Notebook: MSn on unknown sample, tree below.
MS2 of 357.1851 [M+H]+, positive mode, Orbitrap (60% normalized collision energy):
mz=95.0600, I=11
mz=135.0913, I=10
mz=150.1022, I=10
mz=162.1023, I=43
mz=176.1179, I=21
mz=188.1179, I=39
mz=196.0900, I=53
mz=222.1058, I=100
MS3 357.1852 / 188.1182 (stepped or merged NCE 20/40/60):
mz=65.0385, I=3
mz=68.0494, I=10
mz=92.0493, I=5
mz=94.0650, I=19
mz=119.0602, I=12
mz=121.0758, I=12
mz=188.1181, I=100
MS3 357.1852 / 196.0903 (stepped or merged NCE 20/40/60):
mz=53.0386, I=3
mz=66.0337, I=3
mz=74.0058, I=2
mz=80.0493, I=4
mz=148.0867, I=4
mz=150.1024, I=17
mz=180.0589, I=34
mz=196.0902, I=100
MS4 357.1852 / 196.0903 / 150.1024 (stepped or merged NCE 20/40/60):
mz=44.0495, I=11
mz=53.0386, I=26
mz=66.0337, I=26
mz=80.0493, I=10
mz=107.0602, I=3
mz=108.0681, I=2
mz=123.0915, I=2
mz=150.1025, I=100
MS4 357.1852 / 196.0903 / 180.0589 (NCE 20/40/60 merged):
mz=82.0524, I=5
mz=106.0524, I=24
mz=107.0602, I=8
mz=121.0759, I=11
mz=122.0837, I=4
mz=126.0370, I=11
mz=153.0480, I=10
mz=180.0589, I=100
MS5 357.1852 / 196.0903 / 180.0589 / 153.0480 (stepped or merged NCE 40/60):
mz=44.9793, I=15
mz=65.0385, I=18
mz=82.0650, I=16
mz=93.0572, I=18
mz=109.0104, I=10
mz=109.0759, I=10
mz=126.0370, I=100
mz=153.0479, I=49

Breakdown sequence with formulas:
C18H25N6S+, minus C7H11N3S gives C11H14N3+
C18H25N6S+, minus C9H11N3 gives C9H14N3S+, minus CH2S gives C8H12N3+
C18H25N6S+, minus C9H11N3 gives C9H14N3S+, minus CH4 gives C8H10N3S+, minus CHN gives C7H9N2S+
1. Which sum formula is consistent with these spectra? C18H24N6S
2. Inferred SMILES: CSc1nc(C)c(C)c(N2CCN(c3ccnc(C4CC4)n3)CC2)n1
3. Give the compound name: 4-[4-(2-cyclopropylpyrimidin-4-yl)piperazin-1-yl]-5,6-dimethyl-2-(methylsulfanyl)pyrimidine
